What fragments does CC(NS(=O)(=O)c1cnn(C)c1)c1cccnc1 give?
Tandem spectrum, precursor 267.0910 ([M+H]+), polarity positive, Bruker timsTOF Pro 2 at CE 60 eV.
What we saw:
m/z,int,assignment
77.0386,8,C6H5+
78.0338,19,C5H4N+
79.0417,67,C5H5N+
79.9801,3,H2NO2S+
80.0494,90,C5H6N+
81.0443,3,C4H5N2+
83.0607,4,C4H7N2+
94.0654,2,C6H8N+
104.0501,4,C7H6N+
105.0456,3,C6H5N2+
106.0653,56,C7H8N+
107.0607,100,C6H7N2+
121.0764,16,C7H9N2+
